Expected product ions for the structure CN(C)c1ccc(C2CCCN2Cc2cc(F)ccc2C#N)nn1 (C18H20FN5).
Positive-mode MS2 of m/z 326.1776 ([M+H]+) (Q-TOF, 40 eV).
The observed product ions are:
# tall
134.041 / 161.095 / 164.119 / 176.119 / 203.099
# medium
124.087 / 133.077 / 163.067
